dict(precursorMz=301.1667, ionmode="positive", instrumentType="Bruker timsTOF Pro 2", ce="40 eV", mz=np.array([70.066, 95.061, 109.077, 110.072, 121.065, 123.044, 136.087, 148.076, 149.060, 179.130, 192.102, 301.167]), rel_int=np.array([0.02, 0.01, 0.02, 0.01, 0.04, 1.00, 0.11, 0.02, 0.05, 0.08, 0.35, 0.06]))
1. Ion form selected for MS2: [M+H]+
2. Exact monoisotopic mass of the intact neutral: 300.1586
3. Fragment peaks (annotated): 192.102 C11H14NO2+, 179.130 C9H15N4+, 149.060 C9H9O2+, 136.087 C7H10N3+, 123.044 C7H7O2+
4. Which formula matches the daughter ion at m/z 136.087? C7H10N3+
5. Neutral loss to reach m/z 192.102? C5H7N3
6. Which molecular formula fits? C16H20N4O2
7. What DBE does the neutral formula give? 9
8. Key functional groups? amide; aniline nitrogen; piperazine; furan; pyrimidine
9. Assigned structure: Cc1nccc(N2CCN(C(=O)c3c(C)coc3C)CC2)n1
